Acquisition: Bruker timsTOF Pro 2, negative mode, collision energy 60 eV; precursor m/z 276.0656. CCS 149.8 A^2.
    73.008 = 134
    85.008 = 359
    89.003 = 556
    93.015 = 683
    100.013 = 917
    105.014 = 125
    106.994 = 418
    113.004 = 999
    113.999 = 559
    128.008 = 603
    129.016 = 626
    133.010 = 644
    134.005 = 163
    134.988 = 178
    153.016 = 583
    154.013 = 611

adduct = [M-H]-
neutral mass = 277.0726
candidate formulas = C12H11F4NO2 (+1.0 ppm), C7H9F2N7O3 (-2.2 ppm), C7H12ClF4N5 (+4.1 ppm), C11H16ClNO5 (+4.2 ppm); 37 CHNOPSFCl formulas within 10 ppm
formula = C12H11F4NO2
precursor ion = C12H10F4NO2-
fragments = 129.016 C6H3F2O-; 128.008 C6H2F2O-; 100.013 C5H2F2-; 93.015 C6H2F-; 89.003 C6HO-
rdbe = 6
smiles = O=C(c1c(O)cc(F)cc1F)N(CC(F)F)C1CC1
